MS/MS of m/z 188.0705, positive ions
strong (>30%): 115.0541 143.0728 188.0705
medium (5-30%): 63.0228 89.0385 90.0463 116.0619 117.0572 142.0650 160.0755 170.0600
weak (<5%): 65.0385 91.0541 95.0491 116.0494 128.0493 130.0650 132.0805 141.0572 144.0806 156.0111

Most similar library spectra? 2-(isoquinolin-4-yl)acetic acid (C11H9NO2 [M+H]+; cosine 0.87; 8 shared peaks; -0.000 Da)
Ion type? [M+H]+
So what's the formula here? C11H9NO2
Major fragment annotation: 170.0600 C11H8NO+, 143.0728 C10H9N+, 142.0650 C10H8N+
What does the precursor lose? H2O (water) to 170.0600; CH2O2 (formic acid (or H2O + CO)) to 142.0650
double_bond_equivalents: 8
Title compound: 2-(QUINOLIN-3-YL)ACETIC ACID
SMILES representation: O=C(O)Cc1cnc2ccccc2c1
Instrument: Orbitrap ID-X, MSn scans merged into one pseudo-MS2
Collision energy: merged NCE 20/30/40/45/60
